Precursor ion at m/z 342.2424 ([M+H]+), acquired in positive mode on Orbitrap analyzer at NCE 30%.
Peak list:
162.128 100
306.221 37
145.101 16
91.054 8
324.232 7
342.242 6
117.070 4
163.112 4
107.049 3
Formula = C22H31NO2
Smiles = CCCC(NC(CCC)C(O)c1ccccc1)C(O)c1ccccc1
